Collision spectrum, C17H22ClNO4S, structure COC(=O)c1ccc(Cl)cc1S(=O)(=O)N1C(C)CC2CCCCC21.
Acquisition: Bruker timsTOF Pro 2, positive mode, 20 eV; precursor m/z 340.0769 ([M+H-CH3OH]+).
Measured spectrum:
intermediate [5-30%]	243.9835 [C9H7ClNO3S+] 340.0710
dominant [30-100%]	82.0759 [C6H10+] 123.1179 [C9H15+]
